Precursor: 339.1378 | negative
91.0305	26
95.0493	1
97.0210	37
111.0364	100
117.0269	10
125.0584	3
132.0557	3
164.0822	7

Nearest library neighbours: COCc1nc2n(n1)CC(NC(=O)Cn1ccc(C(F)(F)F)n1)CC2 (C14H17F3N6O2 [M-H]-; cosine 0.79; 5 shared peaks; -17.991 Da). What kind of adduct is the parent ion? [M-H]-. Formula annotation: C14H18F2N6O2. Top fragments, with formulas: 164.0822 C8H10N3O-, 117.0269 C4H3F2N2-, 111.0364 C5H4FN2-, 97.0210 C4H2FN2-, 91.0305 C5H3N2-. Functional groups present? amide; methoxy; pyrazole. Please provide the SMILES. COCc1nc2n(n1)CC(NC(=O)Cn1ccc(C(F)F)n1)CC2. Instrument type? Bruker timsTOF Pro 2. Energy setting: 60 eV. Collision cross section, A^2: 184.8.
